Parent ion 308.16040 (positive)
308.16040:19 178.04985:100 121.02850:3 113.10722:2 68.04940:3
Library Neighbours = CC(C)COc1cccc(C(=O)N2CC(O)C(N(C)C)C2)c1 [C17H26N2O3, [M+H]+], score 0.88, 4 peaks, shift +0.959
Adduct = [M+H]+
Candidate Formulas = C15H21N3O4 (-0.3 ppm), C13H23F2N3OS (+0.4 ppm), C15H27ClFNS (-1.8 ppm); 10 CHNOPSFCl formulas within 5 ppm
Formula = C15H21N3O4
Precursor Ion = C15H22N3O4+
Fragments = 178.04985 C9H8NO3+
Groups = amide; alcohol; tertiary amine; benzene ring; pyrrolidine
Smiles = CN(C)C1CN(C(=O)c2ccc(OCC(N)=O)cc2)CC1O
Instrument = Orbitrap ID-X
Collision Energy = NCE 20
